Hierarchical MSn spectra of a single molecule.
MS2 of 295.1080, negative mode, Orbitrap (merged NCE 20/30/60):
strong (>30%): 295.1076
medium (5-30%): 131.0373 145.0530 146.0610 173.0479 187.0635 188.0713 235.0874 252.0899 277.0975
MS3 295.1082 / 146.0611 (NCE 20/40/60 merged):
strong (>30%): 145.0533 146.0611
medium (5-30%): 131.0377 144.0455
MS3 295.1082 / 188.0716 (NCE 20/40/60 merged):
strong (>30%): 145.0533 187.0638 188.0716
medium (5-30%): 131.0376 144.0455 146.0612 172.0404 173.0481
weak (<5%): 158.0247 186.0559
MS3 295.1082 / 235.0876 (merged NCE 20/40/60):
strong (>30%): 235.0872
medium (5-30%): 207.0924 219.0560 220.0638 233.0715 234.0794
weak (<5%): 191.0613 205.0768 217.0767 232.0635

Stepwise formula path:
C17H15N2O3-, minus C8H7NO2 gives C9H8NO-
C17H15N2O3-, minus C6H5NO gives C11H10NO2-
C17H15N2O3-, minus C2H4O2 gives C15H11N2O-
{"adduct": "[M-H]-", "formula": "C17H16N2O3", "class": "1-hydroxy-4-unsubstituted benzenoids", "name": "OXFBD04", "smiles": "Cc1noc(C)c1-c1cc(O)cc(C(O)c2cccnc2)c1"}
